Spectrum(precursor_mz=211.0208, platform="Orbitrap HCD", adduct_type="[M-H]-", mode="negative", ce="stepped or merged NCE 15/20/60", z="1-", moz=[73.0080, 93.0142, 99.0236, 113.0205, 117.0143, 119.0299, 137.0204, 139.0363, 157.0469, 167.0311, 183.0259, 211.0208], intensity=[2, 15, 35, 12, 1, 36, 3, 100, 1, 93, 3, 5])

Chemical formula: C10H6F2O3. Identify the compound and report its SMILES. Cc1c(C(=O)O)oc2c(F)cc(F)cc12.
